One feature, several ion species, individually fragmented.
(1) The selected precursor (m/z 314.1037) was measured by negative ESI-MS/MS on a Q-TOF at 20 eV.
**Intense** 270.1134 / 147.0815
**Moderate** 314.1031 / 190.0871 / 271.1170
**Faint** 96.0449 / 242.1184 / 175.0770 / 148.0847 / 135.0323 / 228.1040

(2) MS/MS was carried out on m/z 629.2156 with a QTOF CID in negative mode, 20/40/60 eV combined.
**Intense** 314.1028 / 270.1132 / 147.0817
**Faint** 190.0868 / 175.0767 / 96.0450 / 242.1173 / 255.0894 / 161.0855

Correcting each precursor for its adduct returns 315.1110 from 314.1037 as [M-H]-, 315.1114 from 629.2156 as [2M-H]-.
Question: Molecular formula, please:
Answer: C17H17NO5
Question: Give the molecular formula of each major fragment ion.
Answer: from the [2M-H]- precursor, 314.1028 C17H16NO5-, 270.1132 C16H16NO3-, 190.0868 C11H12NO2-, 175.0767 C11H11O2-, 147.0817 C10H11O-
Question: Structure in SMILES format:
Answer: O=C(NCc1ccc(C(=O)O)o1)C1Cc2cc(C)c(C)cc2O1
Question: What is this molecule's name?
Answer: 5-{[(5,6-dimethyl-2,3-dihydro-1-benzofuran-2-yl)formamido]methyl}furan-2-carboxylic acid
